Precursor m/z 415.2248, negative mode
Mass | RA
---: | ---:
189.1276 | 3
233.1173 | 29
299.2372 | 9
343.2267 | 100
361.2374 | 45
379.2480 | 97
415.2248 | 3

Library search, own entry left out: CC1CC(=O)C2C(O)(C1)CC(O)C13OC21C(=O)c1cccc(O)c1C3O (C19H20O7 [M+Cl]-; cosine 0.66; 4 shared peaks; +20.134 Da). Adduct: [M+Cl]-. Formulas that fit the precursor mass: C23H37FOS (+1.3 ppm), C15H33FN6O4 (+1.8 ppm), C22H36O5 (-2.3 ppm), C18H32F4N4 (-2.4 ppm); 14 CHNOPSFCl formulas within 5 ppm. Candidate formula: C22H36O5. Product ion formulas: 379.2480 C22H35O5-; 361.2374 C22H33O4-; 343.2267 C22H31O3-. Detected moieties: carboxylic acid; ketone; alcohol. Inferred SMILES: C1(CCCCC=CC(=O)O)C(=O)CC(O)C1C=CC(O)CC(C)CCCC. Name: Limaprost. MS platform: Orbitrap ID-X. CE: 15% (normalized).
